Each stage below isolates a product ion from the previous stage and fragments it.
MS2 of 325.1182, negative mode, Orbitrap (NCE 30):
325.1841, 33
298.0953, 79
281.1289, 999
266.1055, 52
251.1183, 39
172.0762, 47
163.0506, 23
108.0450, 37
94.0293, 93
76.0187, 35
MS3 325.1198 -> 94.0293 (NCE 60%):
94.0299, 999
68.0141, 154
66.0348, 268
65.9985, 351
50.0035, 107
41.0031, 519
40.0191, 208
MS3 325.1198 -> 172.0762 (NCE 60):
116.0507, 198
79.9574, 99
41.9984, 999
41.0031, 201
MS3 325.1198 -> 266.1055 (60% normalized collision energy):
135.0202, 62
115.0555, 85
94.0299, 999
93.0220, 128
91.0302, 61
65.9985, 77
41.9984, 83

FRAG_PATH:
C18H17N2O4- -(C13H13NO3)-> C5H4NO-
C18H17N2O4- -(C7H7NO3)-> C11H10NO-
C18H17N2O4- -(C2H3O2)-> C16H14N2O2-
{"adduct": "[M-H]-", "formula": "C18H18N2O4", "smiles": "COc1cc(C(=O)O)nc(C(=O)NCC2(c3ccccc3)CC2)c1"}
